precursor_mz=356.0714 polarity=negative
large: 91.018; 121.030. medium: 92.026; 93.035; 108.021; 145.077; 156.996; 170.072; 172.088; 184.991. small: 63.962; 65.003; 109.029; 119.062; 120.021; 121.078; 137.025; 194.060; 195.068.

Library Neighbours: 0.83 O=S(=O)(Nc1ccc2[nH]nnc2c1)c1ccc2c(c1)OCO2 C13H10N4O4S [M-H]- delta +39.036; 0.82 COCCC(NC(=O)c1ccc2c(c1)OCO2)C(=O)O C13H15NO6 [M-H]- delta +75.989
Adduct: [M-H]-
Candidate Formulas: C17H15N3O4S (+1.0 ppm), C9H16F5N3O4S (+1.4 ppm), C11H18Cl2FN5O3 (+4.5 ppm), C14H14ClF2N5O2 (-4.9 ppm), C16H18Cl2FN3O (-6.8 ppm); 111 CHNOPSFCl formulas within 10 ppm
Formula: C17H15N3O4S
Fragments: 184.991 C7H5O4S-, 172.088 C10H10N3-, 121.030 C7H5O2-, 93.035 C6H5O-, 91.018 C6H3O-
Groups: aniline nitrogen, sulfonamide, benzene ring, pyrazole
Name: N-[2-methyl-5-(1H-pyrazol-1-yl)phenyl]-1,3-dioxaindane-5-sulfonamide
Smiles: c1(NS(=O)(=O)c2ccc3c(c2)OCO3)cc(-n2cccn2)ccc1C
Instrument: Bruker timsTOF Pro 2
Collision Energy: 60 eV
Ccs: 181.2
